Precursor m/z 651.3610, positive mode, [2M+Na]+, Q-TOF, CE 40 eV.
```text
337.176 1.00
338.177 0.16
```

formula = C16H22N6O
fragments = 337.176 C16H22N6NaO+
rdbe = 9
